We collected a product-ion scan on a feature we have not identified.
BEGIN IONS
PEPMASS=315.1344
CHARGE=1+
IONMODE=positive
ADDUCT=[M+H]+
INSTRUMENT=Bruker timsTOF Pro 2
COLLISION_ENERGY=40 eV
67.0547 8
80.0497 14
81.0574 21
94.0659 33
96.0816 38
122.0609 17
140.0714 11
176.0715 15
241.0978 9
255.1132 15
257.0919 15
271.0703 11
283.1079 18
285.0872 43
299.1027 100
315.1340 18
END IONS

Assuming [M+H]+, subtracting the adduct gives 315.1344 - 1.0073 = 314.1271 Da for the neutral.
At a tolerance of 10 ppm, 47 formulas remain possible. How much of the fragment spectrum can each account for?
C17H18N2O4 +1.5 ppm, 100%
C12H19ClN6O2 +4.2 ppm, 100%
C11H19N6O3P +4.8 ppm, 100%
C10H15FN8O3 +6.4 ppm, 100%
Equal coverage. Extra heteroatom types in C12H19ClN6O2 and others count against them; C17H18N2O4 stands (+1.5 ppm, RDBE 10).
Identify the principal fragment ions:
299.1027 C16H15N2O4+, loss of CH4
285.0872 C15H13N2O4+, loss of C2H6
283.1079 C16H15N2O3+, loss of methanol (CH4O)
271.0703 C14H11N2O4+, loss of C3H8
257.0919 C14H13N2O3+, loss of C3H6O
255.1132 C15H15N2O2+, loss of C2H4O2
241.0978 C14H13N2O2+, loss of C3H6O2 (methyl acetate or propionic acid)
176.0715 C10H10NO2+, loss of C7H9NO2
67.0547 C5H7+, loss of C12H12N2O4
Product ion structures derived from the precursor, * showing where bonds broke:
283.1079 *c1ccc(C=Cc2ncc(C(=O)O)c(C(C)C)n2)cc1O
271.0703 *c1nc(C=Cc2ccc(OC)c(O)c2)ncc1C(=O)O
Our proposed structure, COc1ccc(C=Cc2ncc(C(=O)O)c(C(C)C)n2)cc1O, matches the formula C17H18N2O4.
